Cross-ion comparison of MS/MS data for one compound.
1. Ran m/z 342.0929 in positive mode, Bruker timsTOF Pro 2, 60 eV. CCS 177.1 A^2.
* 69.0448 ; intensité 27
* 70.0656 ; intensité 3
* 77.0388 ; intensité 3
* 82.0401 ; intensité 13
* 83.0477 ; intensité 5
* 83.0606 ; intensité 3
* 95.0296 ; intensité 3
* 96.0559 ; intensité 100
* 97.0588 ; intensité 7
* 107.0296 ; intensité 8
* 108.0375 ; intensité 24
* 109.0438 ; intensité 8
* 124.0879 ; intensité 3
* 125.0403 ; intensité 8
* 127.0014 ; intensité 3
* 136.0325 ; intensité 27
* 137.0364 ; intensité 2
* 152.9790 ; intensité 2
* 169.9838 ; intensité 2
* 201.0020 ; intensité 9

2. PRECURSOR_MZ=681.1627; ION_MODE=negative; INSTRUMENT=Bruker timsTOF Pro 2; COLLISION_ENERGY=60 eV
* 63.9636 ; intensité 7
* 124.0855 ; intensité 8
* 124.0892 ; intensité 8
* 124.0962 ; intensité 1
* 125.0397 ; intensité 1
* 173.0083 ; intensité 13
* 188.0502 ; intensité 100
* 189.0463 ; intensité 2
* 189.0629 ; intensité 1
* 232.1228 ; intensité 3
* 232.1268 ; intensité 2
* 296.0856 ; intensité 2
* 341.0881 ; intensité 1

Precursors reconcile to 341.0856 from 342.0929 as [M+H]+; 341.0850 from 681.1627 as [2M-H]-.
Elemental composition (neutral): C14H16FN3O4S
Peak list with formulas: from the [2M-H]- precursor, 188.0502 C6H10N3O2S-; 63.9636 O2S-
Give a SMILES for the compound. CCCn1cc(NS(=O)(=O)c2cc(C(=O)O)cc(F)c2C)cn1
